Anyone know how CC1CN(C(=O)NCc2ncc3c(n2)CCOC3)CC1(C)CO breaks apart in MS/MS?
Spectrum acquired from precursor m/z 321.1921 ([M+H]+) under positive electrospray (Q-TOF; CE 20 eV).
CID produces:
SMALL: 162.0675 [C8H8N3O+]
MEDIUM: 156.1026 [C8H14NO2+]
LARGE: 130.1230 [C7H16NO+] / 192.0774 [C9H10N3O2+] / 321.1927 [C16H25N4O3+]
